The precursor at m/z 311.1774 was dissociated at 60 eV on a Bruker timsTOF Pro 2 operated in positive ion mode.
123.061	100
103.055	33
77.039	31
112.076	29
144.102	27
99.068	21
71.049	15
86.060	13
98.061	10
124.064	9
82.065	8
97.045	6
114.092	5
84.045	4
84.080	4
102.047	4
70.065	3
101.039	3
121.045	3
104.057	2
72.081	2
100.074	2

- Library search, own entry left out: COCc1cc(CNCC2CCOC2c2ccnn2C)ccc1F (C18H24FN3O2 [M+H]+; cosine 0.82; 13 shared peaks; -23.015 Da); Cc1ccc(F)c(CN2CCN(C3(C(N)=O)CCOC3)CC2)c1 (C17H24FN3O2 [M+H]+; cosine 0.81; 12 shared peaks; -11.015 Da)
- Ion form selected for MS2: [M+H]+
- Candidate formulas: C16H23FN2O3 (+2.7 ppm), C16H26N2O2S (-4.4 ppm), C9H26N8S2 (-6.6 ppm); 26 CHNOPSFCl formulas within 10 ppm
- What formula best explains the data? C16H23FN2O3
- Characteristic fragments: 77.039 = phenyl
- Rings/DBs: 6
- Tentative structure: COCC1COCCN1CC(=O)NCc1ccc(C)c(F)c1
